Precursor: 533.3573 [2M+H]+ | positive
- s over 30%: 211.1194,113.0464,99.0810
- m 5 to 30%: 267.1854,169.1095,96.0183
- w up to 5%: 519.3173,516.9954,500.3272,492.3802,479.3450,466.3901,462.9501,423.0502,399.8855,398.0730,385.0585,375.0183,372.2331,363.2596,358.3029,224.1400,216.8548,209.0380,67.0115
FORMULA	C13H22N4O2
PRECURSOR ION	C26H45N8O4+
GROUPS	amide
SMILES	c1nc(C(=O)NC2(C)CCCOC2)nn1C(C)(C)C
INSTRUMENT	Bruker timsTOF Pro 2
COLLISION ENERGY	60 eV
CCS	236.4
